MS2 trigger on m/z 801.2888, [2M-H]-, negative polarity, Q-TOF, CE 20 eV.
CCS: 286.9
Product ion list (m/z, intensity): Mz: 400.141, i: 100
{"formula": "C22H19N5O3", "precursor_ion": "C44H37N10O6-", "fragments": "400.141 C22H18N5O3-"}
